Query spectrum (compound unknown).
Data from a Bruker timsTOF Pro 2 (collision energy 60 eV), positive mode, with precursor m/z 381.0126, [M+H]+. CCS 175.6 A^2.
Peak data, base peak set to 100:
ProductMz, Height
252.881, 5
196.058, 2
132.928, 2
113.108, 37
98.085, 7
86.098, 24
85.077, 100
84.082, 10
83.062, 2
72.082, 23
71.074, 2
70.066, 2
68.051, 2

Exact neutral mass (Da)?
380.0042
Which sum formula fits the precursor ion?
C12H18BrN2O5S+
Annotated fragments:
113.108 C6H13N2+; 86.098 C5H12N+; 85.077 C4H9N2+
What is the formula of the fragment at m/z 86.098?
C5H12N+
The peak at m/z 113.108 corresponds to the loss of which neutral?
C6H5BrO5S
Determine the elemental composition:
C12H17BrN2O5S
Degrees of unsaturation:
5
Which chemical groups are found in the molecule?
carboxylic acid; tertiary amine; sulfonamide; piperazine; furan; aryl bromide
Chemical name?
5-bromo-4-{[4-(propan-2-yl)piperazin-1-yl]sulfonyl}furan-2-carboxylic acid
Proposed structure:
CC(C)N1CCN(S(=O)(=O)c2cc(C(=O)O)oc2Br)CC1
